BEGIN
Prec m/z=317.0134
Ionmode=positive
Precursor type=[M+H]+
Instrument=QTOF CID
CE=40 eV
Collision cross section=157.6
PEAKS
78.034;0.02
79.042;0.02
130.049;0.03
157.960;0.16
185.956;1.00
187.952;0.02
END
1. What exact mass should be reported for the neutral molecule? 316.0059
2. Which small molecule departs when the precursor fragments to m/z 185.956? C5H9NO3
3. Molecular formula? C11H13BrN2O4
4. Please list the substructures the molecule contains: carboxylic acid, amide, morpholine, aryl bromide
5. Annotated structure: Cn1cc(Br)cc1C(=O)N1CCOC(C(=O)O)C1
6. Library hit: 4-(4-bromo-1-methyl-1H-pyrrole-2-carbonyl)morpholine-2-carboxylic acid
